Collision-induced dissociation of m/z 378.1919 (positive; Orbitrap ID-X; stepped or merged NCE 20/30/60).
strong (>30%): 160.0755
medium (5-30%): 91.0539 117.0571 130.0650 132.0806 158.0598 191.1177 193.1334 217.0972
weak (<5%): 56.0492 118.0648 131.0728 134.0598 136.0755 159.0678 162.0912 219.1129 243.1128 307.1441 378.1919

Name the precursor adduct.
[M+H]+
Neutral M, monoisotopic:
377.1852
Determine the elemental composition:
C21H23N5O2
Which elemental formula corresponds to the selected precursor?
C21H24N5O2+
Which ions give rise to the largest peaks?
191.1177 C11H15N2O+; 160.0755 C10H10NO+; 158.0598 C10H8NO+
SMILES:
COc1cccc(N2CCN(C(=O)c3cn(-c4ccc(C)cc4)nn3)CC2)c1
